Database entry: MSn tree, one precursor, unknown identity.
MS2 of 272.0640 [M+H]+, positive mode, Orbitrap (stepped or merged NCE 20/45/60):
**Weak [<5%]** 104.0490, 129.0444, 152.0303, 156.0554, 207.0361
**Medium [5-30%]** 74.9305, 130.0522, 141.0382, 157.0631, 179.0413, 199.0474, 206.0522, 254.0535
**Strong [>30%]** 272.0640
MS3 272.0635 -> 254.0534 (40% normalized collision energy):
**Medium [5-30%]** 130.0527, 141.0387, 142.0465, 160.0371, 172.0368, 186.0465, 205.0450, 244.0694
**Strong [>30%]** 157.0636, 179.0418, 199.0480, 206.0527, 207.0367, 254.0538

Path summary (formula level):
C11H9F3N3O2+ -(H2O)-> C11H7F3N3O+
formula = C11H8F3N3O2
smiles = c1c(C(=O)O)nn2c(C(F)(F)F)cc(C3CC3)nc12
